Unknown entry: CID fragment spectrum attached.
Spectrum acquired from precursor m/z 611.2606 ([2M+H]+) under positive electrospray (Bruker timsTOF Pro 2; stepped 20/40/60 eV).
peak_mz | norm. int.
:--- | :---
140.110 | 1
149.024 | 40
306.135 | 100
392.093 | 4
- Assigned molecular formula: C16H19NO5
- Report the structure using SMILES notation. O=C(O)CCC1CCCN(C(=O)c2ccc3c(c2)OCO3)C1
- Name: 3-[1-(1,3-dioxaindane-5-carbonyl)piperidin-3-yl]propanoic acid
